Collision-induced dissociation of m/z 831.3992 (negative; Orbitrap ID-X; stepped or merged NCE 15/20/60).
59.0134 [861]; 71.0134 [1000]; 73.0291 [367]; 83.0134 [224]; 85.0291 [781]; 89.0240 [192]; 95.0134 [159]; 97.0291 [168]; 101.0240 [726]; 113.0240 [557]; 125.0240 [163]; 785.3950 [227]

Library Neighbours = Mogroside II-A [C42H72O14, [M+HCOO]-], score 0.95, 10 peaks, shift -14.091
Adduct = [M+HCOO]-
Formula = C39H62O16
Fragments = 785.3950 C39H61O16-; 113.0240 C5H5O3-; 101.0240 C4H5O3-; 85.0291 C4H5O2-; 83.0134 C4H3O2-; 73.0291 C3H5O2-; 71.0134 C3H3O2-; 59.0134 C2H3O2-
Smiles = CC(=O)C1=CCC2C3CCC4CC(OC5OC(CO)C(OC6OC(C)C(O)C(O)C6O)C(O)C5OC5OC(CO)C(O)C(O)C5O)CCC4(C)C3CCC12C
